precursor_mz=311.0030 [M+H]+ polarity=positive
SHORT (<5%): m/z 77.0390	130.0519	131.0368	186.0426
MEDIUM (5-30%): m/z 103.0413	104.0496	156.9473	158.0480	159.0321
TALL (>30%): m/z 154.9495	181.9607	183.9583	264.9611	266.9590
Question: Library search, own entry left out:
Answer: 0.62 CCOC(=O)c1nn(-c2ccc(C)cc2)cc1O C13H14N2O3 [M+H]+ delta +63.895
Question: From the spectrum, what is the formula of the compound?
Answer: C12H11BrN2O3
Question: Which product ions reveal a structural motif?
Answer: 77.0390 = phenyl
Question: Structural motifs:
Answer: ester, benzene ring, pyrazole, aryl bromide
Question: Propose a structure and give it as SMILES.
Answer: CCOC(=O)c1nn(-c2ccc(Br)cc2)cc1O
Question: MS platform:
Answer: Bruker timsTOF Pro 2
Question: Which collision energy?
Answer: 40 eV
Question: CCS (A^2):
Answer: 161.3
